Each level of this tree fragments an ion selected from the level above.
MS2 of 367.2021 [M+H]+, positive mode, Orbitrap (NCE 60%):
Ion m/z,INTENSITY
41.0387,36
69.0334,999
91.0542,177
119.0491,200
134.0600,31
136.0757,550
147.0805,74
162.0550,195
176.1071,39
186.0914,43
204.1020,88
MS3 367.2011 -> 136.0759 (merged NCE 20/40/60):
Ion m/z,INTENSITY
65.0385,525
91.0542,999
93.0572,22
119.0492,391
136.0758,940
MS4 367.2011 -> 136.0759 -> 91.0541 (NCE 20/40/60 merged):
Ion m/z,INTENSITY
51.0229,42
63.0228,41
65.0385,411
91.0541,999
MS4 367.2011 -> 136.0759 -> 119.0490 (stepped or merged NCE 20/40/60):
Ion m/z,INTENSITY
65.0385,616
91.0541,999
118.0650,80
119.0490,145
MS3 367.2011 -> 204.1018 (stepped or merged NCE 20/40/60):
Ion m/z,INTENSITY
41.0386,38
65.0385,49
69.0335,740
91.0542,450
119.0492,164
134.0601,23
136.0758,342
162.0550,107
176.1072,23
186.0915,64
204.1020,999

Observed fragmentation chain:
C22H27N2O3+ -(C14H17NO2)-> C8H10NO+ -(CH3NO)-> C7H7+
C22H27N2O3+ -(C14H17NO2)-> C8H10NO+ -(H3N)-> C8H7O+
C22H27N2O3+ -(C10H13NO)-> C12H14NO2+
What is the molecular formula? C22H26N2O3. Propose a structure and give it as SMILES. CCC1Oc2cc(C(C)NCCc3ccc4c(c3)CCO4)ccc2NC1=O.
